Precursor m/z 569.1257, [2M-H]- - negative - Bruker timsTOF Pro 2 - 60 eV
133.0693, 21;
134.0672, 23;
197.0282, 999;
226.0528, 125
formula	C12H15NO5S
fragments	226.0528 C10H12NO3S-; 197.0282 C9H9O3S-
smiles	CC1Cc2cc(S(=O)(=O)N(C)CC(=O)O)ccc2O1
